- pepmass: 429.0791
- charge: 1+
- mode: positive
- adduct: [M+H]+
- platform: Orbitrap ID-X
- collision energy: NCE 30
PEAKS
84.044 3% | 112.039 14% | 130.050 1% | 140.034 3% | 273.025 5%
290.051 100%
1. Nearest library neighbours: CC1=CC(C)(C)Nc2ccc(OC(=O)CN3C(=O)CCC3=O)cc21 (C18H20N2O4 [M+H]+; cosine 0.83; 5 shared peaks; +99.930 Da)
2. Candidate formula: C20H17ClN4O3S
3. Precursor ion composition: C20H18ClN4O3S+
4. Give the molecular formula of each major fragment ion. 290.051 C14H13ClN3S+, 273.025 C14H10ClN2S+, 112.039 C5H6NO2+, 84.044 C4H6NO+
5. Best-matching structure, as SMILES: Cc1c(Cl)ccc2sc(N(Cc3ccccn3)C(=O)CN3C(=O)CCC3=O)nc12
